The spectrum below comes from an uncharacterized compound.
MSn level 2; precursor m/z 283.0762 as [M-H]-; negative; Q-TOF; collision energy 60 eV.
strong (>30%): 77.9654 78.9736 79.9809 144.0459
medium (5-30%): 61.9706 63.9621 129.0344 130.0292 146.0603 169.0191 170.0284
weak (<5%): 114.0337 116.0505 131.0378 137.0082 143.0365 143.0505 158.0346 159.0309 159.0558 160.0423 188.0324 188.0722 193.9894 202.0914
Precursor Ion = C12H15N2O4S-
Formula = C12H16N2O4S
Rdbe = 6
Smiles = Cc1c(C(=O)N2CC(C)(O)C2)cccc1S(N)(=O)=O
Name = 3-(3-hydroxy-3-methylazetidine-1-carbonyl)-2-methylbenzene-1-sulfonamide
